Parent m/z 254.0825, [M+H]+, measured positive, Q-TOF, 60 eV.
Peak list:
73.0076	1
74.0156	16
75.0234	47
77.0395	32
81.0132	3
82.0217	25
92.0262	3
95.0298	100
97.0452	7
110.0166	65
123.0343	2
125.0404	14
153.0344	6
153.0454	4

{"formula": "C12H12FNO4", "groups": "carboxylic acid; amide; methoxy; benzene ring; aryl fluoride", "smiles": "COc1cc(C(=O)NC2(C(=O)O)CC2)ccc1F"}
